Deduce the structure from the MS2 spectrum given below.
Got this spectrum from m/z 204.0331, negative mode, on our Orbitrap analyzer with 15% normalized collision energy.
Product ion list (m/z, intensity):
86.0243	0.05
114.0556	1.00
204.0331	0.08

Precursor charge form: [M-H]-. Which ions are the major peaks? 114.0556 C5H8NO2-, 86.0243 C3H4NO2-. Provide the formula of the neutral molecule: C7H11NO4S. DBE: 3. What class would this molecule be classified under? Organic acids and derivatives > Carboxylic acids and derivatives > Amino acids, peptides, and analogues. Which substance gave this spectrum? Telmesteine. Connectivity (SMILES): C1(C(=O)O)CSCN1C(=O)OCC.
